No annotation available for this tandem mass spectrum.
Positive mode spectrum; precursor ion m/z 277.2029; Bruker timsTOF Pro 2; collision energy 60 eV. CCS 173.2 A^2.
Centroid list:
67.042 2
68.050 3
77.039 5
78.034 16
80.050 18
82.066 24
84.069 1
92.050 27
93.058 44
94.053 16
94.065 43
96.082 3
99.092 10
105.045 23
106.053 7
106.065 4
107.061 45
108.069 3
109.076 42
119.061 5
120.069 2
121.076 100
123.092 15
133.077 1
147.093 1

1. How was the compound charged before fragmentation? [M+H]+
2. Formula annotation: C15H24N4O
3. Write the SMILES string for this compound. CC1C(=O)NCCN1Cc1ccc(N(C)C(C)C)nc1
4. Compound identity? 3-methyl-4-({6-[methyl(propan-2-yl)amino]pyridin-3-yl}methyl)piperazin-2-one
